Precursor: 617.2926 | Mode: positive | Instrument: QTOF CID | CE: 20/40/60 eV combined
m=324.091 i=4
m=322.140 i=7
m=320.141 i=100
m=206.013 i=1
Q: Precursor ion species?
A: [2M+Na]+
Q: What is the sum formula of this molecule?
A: C14H23N3O2S
Q: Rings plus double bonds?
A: 5
